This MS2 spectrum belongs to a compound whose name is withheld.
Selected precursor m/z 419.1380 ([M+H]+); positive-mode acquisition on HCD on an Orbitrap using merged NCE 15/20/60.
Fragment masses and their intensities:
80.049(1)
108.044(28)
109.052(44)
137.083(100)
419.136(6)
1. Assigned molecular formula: C19H22N4O5S
2. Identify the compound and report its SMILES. S(=O)(=O)(Nc1ccc(OCC)cc1)c1cc(-c2[nH]ncc2C(=O)N(C)C)oc1C
3. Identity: 5-{4-[(4-ETHOXYPHENYL)SULFAMOYL]-5-METHYLFURAN-2-YL}-N,N-DIMETHYL-1H-PYRAZOLE-4-CARBOXAMIDE
